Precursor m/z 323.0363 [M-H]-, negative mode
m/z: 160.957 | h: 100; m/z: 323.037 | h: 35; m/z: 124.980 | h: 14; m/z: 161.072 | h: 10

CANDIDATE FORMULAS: C15H14Cl2N2O2 (+1.1 ppm), C17H10FN2O2P (-8.7 ppm), C11H18ClN2O3PS (-8.8 ppm); 112 CHNOPSFCl formulas within 10 ppm
FORMULA: C15H14Cl2N2O2
FRAGMENTS: 161.072 C9H9N2O-, 160.957 C6H3Cl2O-, 124.980 C6H2ClO-
SMILES: O=C(c1cc[nH]c1)N1CCC(Oc2ccc(Cl)c(Cl)c2)C1
INSTRUMENT: Bruker timsTOF Pro 2
COLLISION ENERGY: 20/40/60 eV combined
CCS: 179.7
